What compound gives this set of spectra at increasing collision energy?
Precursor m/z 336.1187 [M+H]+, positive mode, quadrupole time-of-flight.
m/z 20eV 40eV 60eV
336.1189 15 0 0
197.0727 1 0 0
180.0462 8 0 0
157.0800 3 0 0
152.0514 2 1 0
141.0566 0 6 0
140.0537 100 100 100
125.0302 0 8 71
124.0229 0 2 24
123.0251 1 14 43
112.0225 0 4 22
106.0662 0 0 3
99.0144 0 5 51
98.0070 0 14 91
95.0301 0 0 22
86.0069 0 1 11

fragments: 123.0251 C7H4FO+, 95.0301 C6H4F+
formula: C16H18FN3O2S
smiles: CCC(C)(NC(=O)CNC(=O)c1cccc(F)c1)c1nccs1
